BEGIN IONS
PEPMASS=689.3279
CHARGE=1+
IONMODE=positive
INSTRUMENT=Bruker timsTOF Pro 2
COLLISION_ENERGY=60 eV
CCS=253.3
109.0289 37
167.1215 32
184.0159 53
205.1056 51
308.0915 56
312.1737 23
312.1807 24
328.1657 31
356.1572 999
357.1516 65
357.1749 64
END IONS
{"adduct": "[2M+Na]+", "formula": "C17H23N3O4", "precursor_ion": "C34H46N6NaO8+", "smiles": "CNC(=O)C12CCOCC1CN(C(=O)c1onc3c1CCCC3)C2"}
